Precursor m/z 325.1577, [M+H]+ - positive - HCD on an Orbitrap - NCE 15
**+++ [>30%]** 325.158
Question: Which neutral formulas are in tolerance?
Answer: C15H26ClFO4 (+0.2 ppm), C16H24N2O3S (-1.0 ppm), C11H25ClN6OS (+1.6 ppm), C9H21FN8O2S (+3.7 ppm); 20 CHNOPSFCl formulas within 5 ppm
Question: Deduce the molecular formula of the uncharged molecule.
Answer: C16H24N2O3S
